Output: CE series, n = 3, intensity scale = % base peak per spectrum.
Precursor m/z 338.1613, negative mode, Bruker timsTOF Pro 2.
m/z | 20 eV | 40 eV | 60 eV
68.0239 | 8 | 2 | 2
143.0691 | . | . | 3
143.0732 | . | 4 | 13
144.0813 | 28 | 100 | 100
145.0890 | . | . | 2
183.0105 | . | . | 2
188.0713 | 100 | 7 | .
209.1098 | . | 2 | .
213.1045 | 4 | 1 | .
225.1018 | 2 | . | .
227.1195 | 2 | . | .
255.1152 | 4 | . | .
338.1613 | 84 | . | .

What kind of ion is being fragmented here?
[M-H]-
Assign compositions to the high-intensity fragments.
144.0813 C10H10N-; 143.0732 C10H9N-
Which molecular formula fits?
C18H21N5O2
Putative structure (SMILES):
Cc1ccc2[nH]c(C(=O)N3CCOC(Cn4ccnn4)C3)cc2c1C
Compound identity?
4,5-dimethyl-2-{2-[(1H-1,2,3-triazol-1-yl)methyl]morpholine-4-carbonyl}-1H-indole
